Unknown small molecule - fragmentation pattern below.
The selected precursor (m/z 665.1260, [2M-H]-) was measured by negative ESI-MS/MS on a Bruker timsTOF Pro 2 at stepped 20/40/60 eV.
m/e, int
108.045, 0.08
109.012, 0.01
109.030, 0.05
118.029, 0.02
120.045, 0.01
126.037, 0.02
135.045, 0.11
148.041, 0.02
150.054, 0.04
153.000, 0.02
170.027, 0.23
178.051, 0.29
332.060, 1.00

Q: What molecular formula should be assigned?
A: C16H15NO5S
Q: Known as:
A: 3-[(2,3-dihydro-1,4-benzodioxin-2-yl)formamido]-3-(thiophen-2-yl)propanoic acid
Q: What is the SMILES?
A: O=C(O)CC(NC(=O)C1COc2ccccc2O1)c1cccs1
